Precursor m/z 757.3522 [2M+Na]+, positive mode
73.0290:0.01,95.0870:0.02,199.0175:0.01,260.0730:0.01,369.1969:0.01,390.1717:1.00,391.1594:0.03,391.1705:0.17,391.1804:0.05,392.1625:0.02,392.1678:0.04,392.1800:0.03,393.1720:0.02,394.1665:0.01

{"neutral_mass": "367.1817", "formula": "C19H29NO4S", "fragments": "390.1717 C19H29NNaO4S+", "rdbe": "6", "smiles": "COCCS(=O)(=O)c1ccc(C(=O)N(C)C2CCC(C)(C)CC2)cc1", "instrument": "Bruker timsTOF Pro 2", "collision_energy": "60 eV", "ccs": "287.1"}
